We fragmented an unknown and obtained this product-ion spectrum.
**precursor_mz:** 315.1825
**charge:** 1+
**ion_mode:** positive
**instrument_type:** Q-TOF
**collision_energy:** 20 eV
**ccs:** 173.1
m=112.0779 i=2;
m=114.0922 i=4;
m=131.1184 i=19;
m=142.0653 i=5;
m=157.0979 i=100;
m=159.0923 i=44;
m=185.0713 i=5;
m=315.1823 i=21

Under [M+H]+, neutral M equals 315.1825 - 1.0073 = 314.1752 Da.
My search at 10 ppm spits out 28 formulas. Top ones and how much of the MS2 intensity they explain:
C14H23FN4O3 -0.6 ppm, 69%
C10H22N10S +0.8 ppm, 81%
C8H24FN8O2P +2.7 ppm, 99%
C17H22N4O2 +3.0 ppm, 99%
C14H26N4O2S -7.7 ppm, 72%
Candidate C17H22N4O2 preferred (+3.0 ppm, RDBE 9); candidates such as C8H24FN8O2P achieve the same coverage only with more heteroatom kinds.
Subformula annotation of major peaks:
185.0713 C11H9N2O+, loss of C6H14N2O
159.0923 C10H11N2+, loss of C7H12N2O2
157.0979 C7H13N2O2+, loss of C10H10N2
142.0653 C10H8N+, loss of C7H15N3O2
131.1184 C6H15N2O+, loss of C11H8N2O
Cleavage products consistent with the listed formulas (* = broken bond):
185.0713 *C(=O)NCc1ccc2ncccc2c1
159.0923 *NCc1ccc2ncccc2c1
157.0979 *C(=O)NCC1CN(C)CCO1
142.0653 *Cc1ccc2ncccc2c1
Structure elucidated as CN1CCOC(CNC(=O)NCc2ccc3ncccc3c2)C1; its formula is C17H22N4O2.
